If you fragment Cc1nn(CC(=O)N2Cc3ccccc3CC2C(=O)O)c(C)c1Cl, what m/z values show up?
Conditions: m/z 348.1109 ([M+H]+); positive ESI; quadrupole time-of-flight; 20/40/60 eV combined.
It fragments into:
Product m/z:
77.039 80.051 81.058 102.011 105.071 115.055 116.027 117.058 130.066 132.081 143.038 144.081 162.092 189.043 190.087 302.106 348.112
intensity:
4 4 3 5 2 2 6 2 14 41 100 4 3 2 2 53 34
